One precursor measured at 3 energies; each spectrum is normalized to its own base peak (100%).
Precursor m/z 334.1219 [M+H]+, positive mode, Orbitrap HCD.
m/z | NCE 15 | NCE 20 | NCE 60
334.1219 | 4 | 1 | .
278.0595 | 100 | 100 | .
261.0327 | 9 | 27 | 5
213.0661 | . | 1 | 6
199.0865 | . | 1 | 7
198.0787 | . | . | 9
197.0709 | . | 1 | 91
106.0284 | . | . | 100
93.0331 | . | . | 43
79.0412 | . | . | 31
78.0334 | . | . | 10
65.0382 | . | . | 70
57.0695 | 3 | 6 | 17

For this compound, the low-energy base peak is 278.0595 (C12H12N3O3S+) and the high-energy base peak is 106.0284 (C6H4NO+).
Question: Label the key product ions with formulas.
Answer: 278.0595 C12H12N3O3S+; 261.0327 C12H9N2O3S+; 197.0709 C12H9N2O+; 106.0284 C6H4NO+; 79.0412 C5H5N+; 57.0695 C4H9+
Question: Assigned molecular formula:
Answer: C16H19N3O3S
Question: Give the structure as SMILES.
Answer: CC(C)(C)NS(=O)(=O)c1ccc(NC(=O)c2ccncc2)cc1
